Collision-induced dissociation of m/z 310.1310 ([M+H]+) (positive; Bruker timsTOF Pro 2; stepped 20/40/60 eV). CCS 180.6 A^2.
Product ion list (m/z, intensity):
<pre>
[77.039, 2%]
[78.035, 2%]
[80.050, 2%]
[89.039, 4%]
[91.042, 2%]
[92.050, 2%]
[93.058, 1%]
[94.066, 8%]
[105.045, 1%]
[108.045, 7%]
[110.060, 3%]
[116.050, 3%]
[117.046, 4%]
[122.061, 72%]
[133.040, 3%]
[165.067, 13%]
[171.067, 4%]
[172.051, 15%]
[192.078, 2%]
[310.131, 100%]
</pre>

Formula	C16H15N5O2
Smiles	COc1ccc(CNC(=O)c2cnn(-c3ccccc3)n2)cn1
